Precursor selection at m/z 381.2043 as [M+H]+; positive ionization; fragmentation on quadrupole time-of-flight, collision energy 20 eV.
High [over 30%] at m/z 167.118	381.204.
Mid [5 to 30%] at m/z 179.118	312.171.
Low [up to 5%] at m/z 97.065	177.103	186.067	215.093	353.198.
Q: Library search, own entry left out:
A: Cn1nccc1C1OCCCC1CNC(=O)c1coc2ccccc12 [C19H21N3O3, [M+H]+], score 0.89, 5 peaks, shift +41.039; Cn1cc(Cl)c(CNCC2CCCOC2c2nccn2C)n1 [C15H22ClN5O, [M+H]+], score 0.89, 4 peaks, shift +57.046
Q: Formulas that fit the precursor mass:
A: C20H24N6O2 (+2.5 ppm), C18H34Cl2N2O2 (-7.1 ppm), C13H29N6O5P (+8.7 ppm); 62 CHNOPSFCl formulas within 10 ppm
Q: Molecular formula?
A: C20H24N6O2
Q: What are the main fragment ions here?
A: 312.171 C18H22N3O2+, 179.118 C10H15N2O+, 167.118 C9H15N2O+
Q: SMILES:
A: c1cc(Cn2ccnn2)ccc1C(=O)NCC1CCCOC1c1ccnn1C
